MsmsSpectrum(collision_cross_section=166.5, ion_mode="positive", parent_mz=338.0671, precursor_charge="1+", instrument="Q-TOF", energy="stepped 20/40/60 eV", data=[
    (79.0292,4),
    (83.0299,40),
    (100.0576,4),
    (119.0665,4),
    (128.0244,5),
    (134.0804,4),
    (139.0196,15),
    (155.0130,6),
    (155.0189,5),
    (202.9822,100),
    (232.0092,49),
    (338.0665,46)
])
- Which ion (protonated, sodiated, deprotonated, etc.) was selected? [M+H]+
- Which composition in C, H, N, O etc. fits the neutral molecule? C13H14F3NO4S
- Compound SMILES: CC1(CC(F)F)CN(S(=O)(=O)c2ccc(C(=O)O)cc2F)C1
